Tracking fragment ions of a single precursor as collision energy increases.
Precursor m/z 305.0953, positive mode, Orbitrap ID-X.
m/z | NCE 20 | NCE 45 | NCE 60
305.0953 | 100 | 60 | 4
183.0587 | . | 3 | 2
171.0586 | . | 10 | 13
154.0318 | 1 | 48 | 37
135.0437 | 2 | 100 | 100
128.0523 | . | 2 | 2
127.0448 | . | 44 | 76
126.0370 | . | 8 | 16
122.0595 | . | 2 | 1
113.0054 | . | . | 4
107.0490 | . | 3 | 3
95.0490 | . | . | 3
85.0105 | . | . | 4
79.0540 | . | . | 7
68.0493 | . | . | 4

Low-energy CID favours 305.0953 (C15H17N2O3S+), whereas high-energy CID favours 135.0437 (C8H7O2+).
Question: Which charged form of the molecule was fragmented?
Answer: [M+H]+
Question: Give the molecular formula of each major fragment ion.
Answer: 171.0586 C7H11N2OS+; 154.0318 C7H8NOS+; 135.0437 C8H7O2+; 127.0448 C6H9NS+; 126.0370 C6H8NS+
Question: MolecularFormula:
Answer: C15H16N2O3S
Question: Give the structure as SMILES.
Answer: C(C(=O)NCc1ccc2c(c1)OCO2)c1sc(C)nc1C
